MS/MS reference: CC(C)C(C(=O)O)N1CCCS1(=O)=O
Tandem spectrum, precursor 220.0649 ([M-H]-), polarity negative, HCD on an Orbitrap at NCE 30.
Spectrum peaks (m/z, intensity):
63.9619  100, 64.9698  7, 120.0120  13, 176.0745  10, 220.0642  6
